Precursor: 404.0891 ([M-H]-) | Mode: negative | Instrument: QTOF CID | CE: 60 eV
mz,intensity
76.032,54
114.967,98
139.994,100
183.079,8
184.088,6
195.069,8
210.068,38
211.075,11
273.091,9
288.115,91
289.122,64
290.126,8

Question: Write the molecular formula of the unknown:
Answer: C19H17F2N3O3S
Question: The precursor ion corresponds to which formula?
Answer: C19H16F2N3O3S-
Question: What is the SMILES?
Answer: Cc1cc(C)n(-c2cccc(NC(=O)c3ccc(S(=O)(=O)C(F)F)cc3)c2)n1
